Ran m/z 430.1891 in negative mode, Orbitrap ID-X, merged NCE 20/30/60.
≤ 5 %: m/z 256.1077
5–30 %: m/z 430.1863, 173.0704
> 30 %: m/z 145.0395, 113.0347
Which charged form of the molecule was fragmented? [M-H]-
Write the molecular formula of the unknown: C24H25N5O3
Into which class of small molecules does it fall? Organic acids and derivatives > Carboxylic acids and derivatives
Name: (2S)-N-[2-(1H-indol-3-yl)ethyl]-2-[2-(4-oxoquinazolin-3-yl)propanoylamino]propanamide
Molecular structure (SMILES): CC(NC(=O)C(C)n1cnc2ccccc2c1=O)C(=O)NCCc1c[nH]c2ccccc12
